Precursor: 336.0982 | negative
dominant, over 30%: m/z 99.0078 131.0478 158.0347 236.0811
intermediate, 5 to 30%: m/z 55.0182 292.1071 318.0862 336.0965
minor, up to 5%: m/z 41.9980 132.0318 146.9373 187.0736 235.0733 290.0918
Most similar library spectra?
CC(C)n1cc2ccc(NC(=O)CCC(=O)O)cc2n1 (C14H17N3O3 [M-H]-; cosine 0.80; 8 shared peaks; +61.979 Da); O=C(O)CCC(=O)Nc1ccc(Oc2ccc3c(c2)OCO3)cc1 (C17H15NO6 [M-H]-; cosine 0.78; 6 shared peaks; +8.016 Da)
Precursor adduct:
[M-H]-
Neutral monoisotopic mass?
337.1063
Give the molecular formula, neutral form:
C18H15N3O4
Formula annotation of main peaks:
292.1071 C17H14N3O2-, 236.0811 C14H10N3O-, 158.0347 C8H4N3O-, 131.0478 C7H5N3-, 99.0078 C4H3O3-
Which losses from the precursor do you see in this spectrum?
CO2 (carbon dioxide) to 292.1071
Enter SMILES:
O=C(O)CCC(=O)Nc1ccc2c(cnn2C(=O)c2ccccc2)c1
What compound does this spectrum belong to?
4-[(1-benzoyl-1H-indazol-5-yl)amino]-4-oxobutanoic acid
Instrument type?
Orbitrap ID-X
Collision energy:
stepped or merged NCE 20/30/60
